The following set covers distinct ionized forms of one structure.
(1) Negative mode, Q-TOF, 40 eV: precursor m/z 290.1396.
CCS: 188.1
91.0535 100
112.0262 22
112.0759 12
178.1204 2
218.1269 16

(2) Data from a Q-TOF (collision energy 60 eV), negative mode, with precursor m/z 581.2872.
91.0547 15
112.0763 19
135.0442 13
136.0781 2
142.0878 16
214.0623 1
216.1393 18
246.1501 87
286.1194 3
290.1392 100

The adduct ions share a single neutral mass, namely 291.1469 from 290.1396 as [M-H]-; 291.1472 from 581.2872 as [2M-H]-.
Empirical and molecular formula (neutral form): C16H21NO4. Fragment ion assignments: from the [M-H]- precursor, 112.0759 C6H10NO-; 91.0535 C7H7-. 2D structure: O=C(CC1CCOCC1)NCCc1ccc(C(=O)O)cc1. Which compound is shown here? 4-{2-[2-(oxan-4-yl)acetamido]ethyl}benzoic acid.
